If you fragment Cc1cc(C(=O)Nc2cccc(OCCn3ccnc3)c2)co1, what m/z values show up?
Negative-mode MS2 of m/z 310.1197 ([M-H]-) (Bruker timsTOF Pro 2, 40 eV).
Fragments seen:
173.049:100 172.040:75 134.024:73 200.035:50 108.046:49 144.045:41 107.038:23 81.035:22
Ion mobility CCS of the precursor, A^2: 179.0
